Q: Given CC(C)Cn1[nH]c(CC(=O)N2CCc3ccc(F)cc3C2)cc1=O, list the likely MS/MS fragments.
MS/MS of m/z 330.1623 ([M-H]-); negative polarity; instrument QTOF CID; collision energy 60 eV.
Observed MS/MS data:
65.9985 5
79.0056 5
96.0332 31
122.0116 100
123.0198 11
135.0186 13
135.0237 6
179.0831 49
Ion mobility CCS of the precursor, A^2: 181.7
